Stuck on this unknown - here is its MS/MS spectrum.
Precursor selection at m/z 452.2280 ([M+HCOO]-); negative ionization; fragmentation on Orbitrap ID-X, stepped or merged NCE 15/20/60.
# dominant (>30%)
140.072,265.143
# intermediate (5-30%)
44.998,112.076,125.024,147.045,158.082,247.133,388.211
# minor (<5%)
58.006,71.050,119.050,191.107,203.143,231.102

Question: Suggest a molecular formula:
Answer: C22H33NO6
Question: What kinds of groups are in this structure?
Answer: ester; lactone; amide; alcohol
Question: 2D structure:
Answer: CC(=O)NC(C(=O)OC1CCC(C)(C)C2CC=C3C(=O)OCC3(O)C12C)C(C)C
Question: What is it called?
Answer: Berkedrimane B
Question: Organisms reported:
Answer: Penicillium solitum
